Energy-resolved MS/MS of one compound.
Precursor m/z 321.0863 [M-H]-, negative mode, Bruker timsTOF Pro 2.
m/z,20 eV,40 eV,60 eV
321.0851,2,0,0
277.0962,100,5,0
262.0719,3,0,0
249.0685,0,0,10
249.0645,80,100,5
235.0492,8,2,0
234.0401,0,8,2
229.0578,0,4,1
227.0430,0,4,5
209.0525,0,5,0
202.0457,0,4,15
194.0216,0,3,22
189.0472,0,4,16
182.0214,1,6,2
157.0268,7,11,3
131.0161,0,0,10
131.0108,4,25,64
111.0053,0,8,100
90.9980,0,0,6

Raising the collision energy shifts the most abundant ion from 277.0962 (C15H12F3N2-) to 111.0053 (C6HF2-).
- Which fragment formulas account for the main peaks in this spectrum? 277.0962 C15H12F3N2-; 249.0645 C13H8F3N2-; 157.0268 C8H4F3-; 131.0108 C6H2F3-; 111.0053 C6HF2-
- Formula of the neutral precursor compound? C16H13F3N2O2
- Name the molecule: 4-(propan-2-yl)-2-[2-(3,4,5-trifluorophenyl)ethenyl]pyrimidine-5-carboxylic acid
- Suggested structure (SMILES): CC(C)c1nc(C=Cc2cc(F)c(F)c(F)c2)ncc1C(=O)O
